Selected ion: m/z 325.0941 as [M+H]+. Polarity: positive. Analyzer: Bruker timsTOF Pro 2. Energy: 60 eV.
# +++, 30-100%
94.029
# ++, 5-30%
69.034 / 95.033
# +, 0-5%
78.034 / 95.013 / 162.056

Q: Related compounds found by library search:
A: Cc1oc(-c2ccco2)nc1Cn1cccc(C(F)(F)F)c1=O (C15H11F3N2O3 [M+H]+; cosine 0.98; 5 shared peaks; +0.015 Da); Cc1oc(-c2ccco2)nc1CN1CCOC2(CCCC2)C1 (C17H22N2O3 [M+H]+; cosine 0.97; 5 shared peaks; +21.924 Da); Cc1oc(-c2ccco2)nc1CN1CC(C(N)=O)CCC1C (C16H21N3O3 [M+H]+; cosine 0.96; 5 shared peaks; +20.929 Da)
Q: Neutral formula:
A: C16H12N4O4
Q: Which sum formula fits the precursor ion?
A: C16H13N4O4+
Q: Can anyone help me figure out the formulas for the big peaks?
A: 162.056 C9H8NO2+; 94.029 C5H4NO+; 78.034 C5H4N+; 69.034 C4H5O+
Q: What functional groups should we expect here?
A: pyridine, furan
Q: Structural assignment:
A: Cc1oc(-c2ccco2)nc1Cn1c(-c2ccccn2)noc1=O
